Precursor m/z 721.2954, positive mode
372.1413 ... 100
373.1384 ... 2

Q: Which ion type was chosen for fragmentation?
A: [2M+Na]+
Q: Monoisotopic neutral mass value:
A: 349.1525
Q: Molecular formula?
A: C18H23NO6
Q: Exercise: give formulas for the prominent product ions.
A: 372.1413 C18H23NNaO6+
Q: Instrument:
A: Bruker timsTOF Pro 2
Q: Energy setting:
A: 40 eV
Q: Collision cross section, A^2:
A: 271.5
